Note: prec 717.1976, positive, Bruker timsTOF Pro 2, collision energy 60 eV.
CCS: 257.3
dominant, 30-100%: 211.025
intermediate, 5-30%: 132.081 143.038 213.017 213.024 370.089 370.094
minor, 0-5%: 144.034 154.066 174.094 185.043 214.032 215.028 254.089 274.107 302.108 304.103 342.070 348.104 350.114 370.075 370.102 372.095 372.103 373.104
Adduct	[2M+Na]+
Formula	C17H18ClN3O3
Precursor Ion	C34H36Cl2N6NaO6+
Smiles	Cc1nn(CC(=O)N2CCc3ccccc3C2C(=O)O)c(C)c1Cl
